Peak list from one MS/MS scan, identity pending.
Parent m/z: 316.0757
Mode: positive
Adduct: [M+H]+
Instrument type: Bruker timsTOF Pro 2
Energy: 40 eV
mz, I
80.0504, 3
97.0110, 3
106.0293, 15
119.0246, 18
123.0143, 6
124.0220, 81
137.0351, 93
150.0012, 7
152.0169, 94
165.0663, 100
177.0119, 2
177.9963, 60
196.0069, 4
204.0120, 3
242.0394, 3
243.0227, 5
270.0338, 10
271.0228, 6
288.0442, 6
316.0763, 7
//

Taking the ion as [M+H]+, the neutral mass is 316.0757 - 1.0073 = 315.0684 Da.
Only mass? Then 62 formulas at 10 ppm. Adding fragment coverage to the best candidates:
C12H14FN3O4S -1.5 ppm, 93%
C15H13N3O3S +2.1 ppm, 98%
C10H14ClN7OS +4.8 ppm, 78%
C9H14N7O2PS +5.4 ppm, 98%
Tied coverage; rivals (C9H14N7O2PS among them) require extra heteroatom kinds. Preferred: C15H13N3O3S, +2.1 ppm, RDBE 11.
Given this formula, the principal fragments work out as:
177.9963 C8H4NO2S+, loss of C7H10N2O
165.0663 C8H9N2O2+, loss of C7H5NOS
152.0169 C7H6NOS+, loss of C8H8N2O2
137.0351 C6H5N2O2+, loss of C9H9NOS
124.0220 C6H6NS+, loss of C9H8N2O3
Annotation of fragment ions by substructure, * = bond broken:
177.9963 *C(=O)c1csc(-c2ccco2)n1
165.0663 *C(=O)Nc1ccc(=O)n(CC)c1
152.0169 *c1csc(-c2ccco2)n1
137.0351 *C(=O)Nc1ccc(=O)n(*)c1
The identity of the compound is CCn1cc(NC(=O)c2csc(-c3ccco3)n2)ccc1=O, formula C15H13N3O3S.
